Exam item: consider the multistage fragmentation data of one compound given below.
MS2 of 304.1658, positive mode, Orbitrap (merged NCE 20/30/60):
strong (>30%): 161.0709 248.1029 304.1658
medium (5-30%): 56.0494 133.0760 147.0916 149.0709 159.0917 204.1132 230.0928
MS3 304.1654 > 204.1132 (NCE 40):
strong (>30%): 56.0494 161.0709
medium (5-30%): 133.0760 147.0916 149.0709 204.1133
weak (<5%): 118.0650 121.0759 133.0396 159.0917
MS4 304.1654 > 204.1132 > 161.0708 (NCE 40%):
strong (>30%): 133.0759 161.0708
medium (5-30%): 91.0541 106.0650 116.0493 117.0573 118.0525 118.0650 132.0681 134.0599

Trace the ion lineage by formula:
C16H22N3O3+ -(C5H8O2)-> C11H14N3O+ -(C2H5N)-> C9H9N2O+
What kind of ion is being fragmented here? [M+H]+. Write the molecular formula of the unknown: C16H21N3O3. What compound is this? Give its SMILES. N1C(=O)C2(CCN(C(=O)OC(C)(C)C)CC2)c2cccnc21.
